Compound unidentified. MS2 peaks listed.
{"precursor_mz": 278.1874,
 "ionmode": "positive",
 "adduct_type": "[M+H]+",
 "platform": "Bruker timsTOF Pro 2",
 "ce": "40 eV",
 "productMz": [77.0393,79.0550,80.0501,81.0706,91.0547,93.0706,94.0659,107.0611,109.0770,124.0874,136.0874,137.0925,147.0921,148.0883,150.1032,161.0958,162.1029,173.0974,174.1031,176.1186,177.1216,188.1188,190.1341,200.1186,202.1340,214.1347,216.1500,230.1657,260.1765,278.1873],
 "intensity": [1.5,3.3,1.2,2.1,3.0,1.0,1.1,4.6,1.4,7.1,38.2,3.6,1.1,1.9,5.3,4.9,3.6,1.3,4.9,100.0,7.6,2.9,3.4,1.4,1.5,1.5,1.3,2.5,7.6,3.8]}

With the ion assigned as [M+H]+, the free molecule has mass 278.1874 - 1.0073 = 277.1801.
Exam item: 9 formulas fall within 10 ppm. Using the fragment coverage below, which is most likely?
C12H24FN3O3 -0.2 ppm, 8%
C8H23N9S +1.5 ppm, 8%
C15H23N3O2 +4.0 ppm, 94%
C10H21F2N7 -9.1 ppm, 17%
C8H20FN9O +9.5 ppm, 73%
Peak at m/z 230.1657: consistent with C14H20N3+ from C15H23N3O2, impossible for C8H20FN9O.
Top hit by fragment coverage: C15H23N3O2 [+4.0 ppm, RDBE 6]
Fragment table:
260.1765 C15H22N3O+, loss of water (H2O)
176.1186 C10H14N3+, loss of C5H10O2
174.1031 C10H12N3+, loss of C5H12O2
150.1032 C8H12N3+, loss of C7H12O2
136.0874 C7H10N3+, loss of C8H14O2
124.0874 C6H10N3+, loss of C9H14O2
107.0611 C6H7N2+, loss of C9H17NO2
Spectrum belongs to 3-[1-(4,5-dimethylpyrimidin-2-yl)pyrrolidin-2-yl]oxan-4-ol (C15H23N3O2); structure given as Cc1cnc(N2CCCC2C2COCCC2O)nc1C.
